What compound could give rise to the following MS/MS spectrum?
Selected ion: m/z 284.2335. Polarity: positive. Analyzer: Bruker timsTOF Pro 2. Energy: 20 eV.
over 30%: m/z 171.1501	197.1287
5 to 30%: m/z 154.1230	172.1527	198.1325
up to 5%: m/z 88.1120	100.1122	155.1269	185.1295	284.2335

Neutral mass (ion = [M+H]+): 284.2335 - 1.0073 = 283.2262 Da.
The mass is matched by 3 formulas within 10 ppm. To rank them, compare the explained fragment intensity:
C15H29N3O2 +0.9 ppm, 89%
C8H26FN9O +6.3 ppm, 33%
C13H28F3N3 +9.5 ppm, 5%
Anyone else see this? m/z 171.1501 fits C9H19N2O+ from C15H29N3O2 but nothing from C8H26FN9O.
Formula C15H29N3O2 matches the most product ion signal (+0.9 ppm, 3 rings plus double bonds).
Taking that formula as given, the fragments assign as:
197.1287 C10H17N2O2+, loss of C5H13N
171.1501 C9H19N2O+, loss of C6H11NO
154.1230 C9H16NO+, loss of C6H14N2O
88.1120 C5H14N+, loss of C10H16N2O2
This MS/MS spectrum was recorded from CC(C)C(C)NC(=O)NCCC(=O)N1CCCCCC1, which has the formula C15H29N3O2.
